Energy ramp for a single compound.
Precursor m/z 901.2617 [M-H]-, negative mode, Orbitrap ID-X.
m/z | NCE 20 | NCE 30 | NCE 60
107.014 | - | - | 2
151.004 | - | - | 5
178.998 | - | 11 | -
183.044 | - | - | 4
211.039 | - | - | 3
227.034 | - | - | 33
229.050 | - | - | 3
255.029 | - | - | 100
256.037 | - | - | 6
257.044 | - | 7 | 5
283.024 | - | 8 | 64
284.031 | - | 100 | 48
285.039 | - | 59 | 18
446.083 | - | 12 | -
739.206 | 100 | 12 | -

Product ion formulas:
739.206 C33H39O19-
Which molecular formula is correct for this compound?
C39H50O24
What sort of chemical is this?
Phenylpropanoids and polyketides > Flavonoids > Flavonoid glycosides
Give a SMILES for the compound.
CC1OC(OCC2OC(Oc3c(-c4ccc(O)cc4)oc4cc(OC5OC(CO)C(O)C(O)C5OC5OC(C)C(O)C(O)C5O)cc(O)c4c3=O)C(O)C(O)C2O)C(O)C(O)C1O
